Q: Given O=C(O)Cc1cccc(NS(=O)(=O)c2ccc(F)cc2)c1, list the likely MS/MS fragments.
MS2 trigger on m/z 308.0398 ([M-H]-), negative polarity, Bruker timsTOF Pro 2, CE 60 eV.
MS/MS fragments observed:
S [> 30 %] | 95.031 [C6H4F-]
M [5–30 %] | 158.993 [C6H4FO2S-]	111.025	106.067 [C7H8N-]
W [≤ 5 %] | 105.058 [C7H7N-]
Ion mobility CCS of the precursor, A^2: 165.6
